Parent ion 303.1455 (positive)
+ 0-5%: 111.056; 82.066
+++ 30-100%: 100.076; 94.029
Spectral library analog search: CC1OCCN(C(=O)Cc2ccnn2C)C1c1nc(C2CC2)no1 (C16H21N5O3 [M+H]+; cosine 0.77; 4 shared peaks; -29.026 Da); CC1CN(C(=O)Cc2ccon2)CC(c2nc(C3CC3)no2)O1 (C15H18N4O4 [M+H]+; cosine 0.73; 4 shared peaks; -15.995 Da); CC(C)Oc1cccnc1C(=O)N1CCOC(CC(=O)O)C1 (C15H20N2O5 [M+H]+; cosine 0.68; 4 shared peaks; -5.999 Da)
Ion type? [M+H]+
Computed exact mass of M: 302.1379
Possible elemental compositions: C15H18N4O3 (+1.1 ppm), C8H23FN6OS2 (+7.8 ppm), C9H23ClN4O5 (+8.4 ppm), C8H23N4O6P (+8.9 ppm); 33 CHNOPSFCl formulas within 10 ppm
Empirical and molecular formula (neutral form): C15H18N4O3
Molecular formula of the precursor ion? C15H19N4O3+
Telltale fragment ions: 100.076 = methylene-morpholinium
Annotated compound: (2R,3S)-3-(3-cyclopropyl-1,2,4-oxadiazol-5-yl)-2-methyl-4-(1H-pyrrole-2-carbonyl)morpholine
Suggested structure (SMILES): N1(C(=O)c2ccc[nH]2)CCOC(C)C1c1nc(C2CC2)no1
MS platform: Bruker timsTOF Pro 2
Which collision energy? 40 eV
Collision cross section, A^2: 168.8
